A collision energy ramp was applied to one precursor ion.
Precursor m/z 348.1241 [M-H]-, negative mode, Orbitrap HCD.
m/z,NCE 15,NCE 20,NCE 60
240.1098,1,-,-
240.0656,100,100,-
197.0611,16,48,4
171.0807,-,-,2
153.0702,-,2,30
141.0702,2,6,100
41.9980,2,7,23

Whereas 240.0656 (C14H10NO3-) is the most intense fragment under gentle conditions, 141.0702 (C11H9-) prevails under harsh ones.
Question: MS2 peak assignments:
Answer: 240.0656 C14H10NO3-; 197.0611 C13H9O2-; 153.0702 C12H9-; 141.0702 C11H9-; 41.9980 CNO-
Question: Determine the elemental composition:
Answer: C21H19NO4
Question: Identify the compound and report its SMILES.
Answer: O=C(NC(Cc1ccc2ccccc2c1)C(=O)O)OCc1ccccc1
